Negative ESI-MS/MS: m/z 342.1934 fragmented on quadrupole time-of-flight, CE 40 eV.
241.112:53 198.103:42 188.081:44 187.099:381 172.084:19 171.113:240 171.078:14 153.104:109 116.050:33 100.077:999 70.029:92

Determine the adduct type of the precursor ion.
[M-H]-
Neutral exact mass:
343.2008
Which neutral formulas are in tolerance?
C18H25N5O2 (-0.4 ppm), C10H27ClFN9O (-1.3 ppm), C12H31Cl2N7 (-3.3 ppm), C15H31F2NO3S (+4.1 ppm), C16H24F3N5 (+6.7 ppm); 27 CHNOPSFCl formulas within 10 ppm
Best-fit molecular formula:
C18H25N5O2
Predicted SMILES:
Cc1nc(C(NC(=O)CCNC(=O)C(C)(C)C)c2ccccc2)n[nH]1
So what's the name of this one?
2,2-dimethyl-N-(2-{[(5-methyl-1H-1,2,4-triazol-3-yl)(phenyl)methyl]carbamoyl}ethyl)propanamide
